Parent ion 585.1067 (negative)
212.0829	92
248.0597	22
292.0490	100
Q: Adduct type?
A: [2M-H]-
Q: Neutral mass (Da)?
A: 293.0567
Q: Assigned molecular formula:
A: C13H12ClN3O3
Q: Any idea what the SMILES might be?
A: Cc1cc(C(=O)Nc2ccc(Cl)c(C(=O)O)c2)n(C)n1
Q: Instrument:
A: Bruker timsTOF Pro 2
Q: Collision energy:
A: 40 eV
Q: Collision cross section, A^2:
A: 233.4
